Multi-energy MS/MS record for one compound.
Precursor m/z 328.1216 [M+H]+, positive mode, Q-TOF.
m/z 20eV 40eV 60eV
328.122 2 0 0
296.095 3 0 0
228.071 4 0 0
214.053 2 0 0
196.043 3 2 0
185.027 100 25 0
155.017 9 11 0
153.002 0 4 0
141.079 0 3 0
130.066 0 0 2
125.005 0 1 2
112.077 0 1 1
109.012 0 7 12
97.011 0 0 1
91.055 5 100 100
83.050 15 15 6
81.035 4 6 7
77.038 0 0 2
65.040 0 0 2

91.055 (C7H7+) becomes the base peak at high energy, while 185.027 (C8H9O3S+) holds that role at low energy.
1. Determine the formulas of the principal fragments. 185.027 C8H9O3S+; 155.017 C7H7O2S+; 109.012 C6H5S+; 91.055 C7H7+; 83.050 C5H7O+
2. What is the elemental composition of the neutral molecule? C15H21NO5S
3. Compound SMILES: COCc1ccccc1S(=O)(=O)N1CCOCC12CCOC2
4. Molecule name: 6-[2-(methoxymethyl)benzenesulfonyl]-2,9-dioxa-6-azaspiro[4.5]decane
